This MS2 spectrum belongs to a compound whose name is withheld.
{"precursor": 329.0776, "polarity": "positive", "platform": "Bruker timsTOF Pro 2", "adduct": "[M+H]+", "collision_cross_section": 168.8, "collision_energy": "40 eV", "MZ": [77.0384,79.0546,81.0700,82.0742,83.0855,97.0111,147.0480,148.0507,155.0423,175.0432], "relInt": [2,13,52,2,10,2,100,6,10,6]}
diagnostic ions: 77.0384 = phenyl
formula: C14H14F2N2O3S
groups: benzene ring; aryl fluoride
smiles: c1(F)cc(-c2noc(CC3CCCS(=O)(=O)C3)n2)ccc1F
name: 3-{[3-(3,4-difluorophenyl)-1,2,4-oxadiazol-5-yl]methyl}-1lambda6-thiane-1,1-dione
